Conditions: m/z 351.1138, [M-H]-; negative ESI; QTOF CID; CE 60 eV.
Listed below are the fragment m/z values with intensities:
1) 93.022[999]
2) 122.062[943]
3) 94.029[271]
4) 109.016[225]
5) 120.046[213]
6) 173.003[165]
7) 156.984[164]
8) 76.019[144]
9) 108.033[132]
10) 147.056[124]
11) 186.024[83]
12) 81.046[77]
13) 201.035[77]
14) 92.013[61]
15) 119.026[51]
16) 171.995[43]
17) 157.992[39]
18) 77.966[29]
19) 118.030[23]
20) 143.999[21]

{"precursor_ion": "C15H19N4O4S-", "formula": "C15H20N4O4S", "groups": "sulfonamide, pyridine, pyrazole", "name": "6-ethoxy-N-[(2R,3S)-2-(1-methyl-1H-pyrazol-4-yl)oxolan-3-yl]pyridine-3-sulfonamide", "smiles": "CCOc1ccc(S(=O)(=O)NC2CCOC2c2cnn(C)c2)cn1"}
